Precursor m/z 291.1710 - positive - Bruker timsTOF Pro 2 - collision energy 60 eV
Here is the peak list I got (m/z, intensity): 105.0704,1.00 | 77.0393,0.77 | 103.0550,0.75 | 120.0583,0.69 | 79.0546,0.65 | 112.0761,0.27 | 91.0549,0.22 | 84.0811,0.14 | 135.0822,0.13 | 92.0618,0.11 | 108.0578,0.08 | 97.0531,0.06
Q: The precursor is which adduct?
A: [M+H]+
Q: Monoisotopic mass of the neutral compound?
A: 290.1630
Q: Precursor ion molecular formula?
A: C16H23N2O3+
Q: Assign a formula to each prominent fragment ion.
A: 105.0704 C8H9+; 103.0550 C8H7+; 77.0393 C6H5+
Q: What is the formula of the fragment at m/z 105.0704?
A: C8H9+
Q: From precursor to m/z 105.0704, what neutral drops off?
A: C8H14N2O3
Q: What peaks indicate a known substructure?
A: 91.0549 = benzyl/tropylium; 77.0393 = phenyl
Q: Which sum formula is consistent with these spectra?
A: C16H22N2O3
Q: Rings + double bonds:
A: 7
Q: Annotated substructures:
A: amide, methoxy, benzene ring
Q: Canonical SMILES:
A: COc1cccc(C(C)C(=O)N(C)C2CC(C(N)=O)C2)c1
Q: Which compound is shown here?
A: (1s,3s)-3-[2-(3-methoxyphenyl)-N-methylpropanamido]cyclobutane-1-carboxamide
